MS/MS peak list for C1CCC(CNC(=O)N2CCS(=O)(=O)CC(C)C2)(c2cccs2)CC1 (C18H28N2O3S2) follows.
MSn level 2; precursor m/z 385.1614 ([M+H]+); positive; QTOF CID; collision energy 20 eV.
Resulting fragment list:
large: 164.075	222.096
medium: 385.163	179.090
small: 219.081	190.054	207.081	97.011
